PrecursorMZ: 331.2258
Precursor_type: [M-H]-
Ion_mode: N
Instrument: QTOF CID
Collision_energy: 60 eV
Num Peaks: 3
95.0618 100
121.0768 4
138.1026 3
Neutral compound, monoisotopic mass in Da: 332.2325. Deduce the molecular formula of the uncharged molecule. C17H28N6O. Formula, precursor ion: C17H27N6O-. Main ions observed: 138.1026 C7H12N3-; 121.0768 C7H9N2-; 95.0618 C5H7N2-. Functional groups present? urea, pyrazole. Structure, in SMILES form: Cn1nc(CC)c(CNC(=O)NC(C)Cc2cc(C)[nH]n2)c1CC.
